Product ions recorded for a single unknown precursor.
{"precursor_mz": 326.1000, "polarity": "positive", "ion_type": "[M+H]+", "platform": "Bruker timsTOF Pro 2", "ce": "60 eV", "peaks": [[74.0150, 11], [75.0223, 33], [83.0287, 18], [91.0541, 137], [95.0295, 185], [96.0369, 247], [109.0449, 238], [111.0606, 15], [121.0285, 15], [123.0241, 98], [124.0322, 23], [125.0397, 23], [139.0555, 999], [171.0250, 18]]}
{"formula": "C16H14F3NO3", "smiles": "c1c(OC)ccc(CNC(=O)c2ccccc2OC(F)F)c1F"}
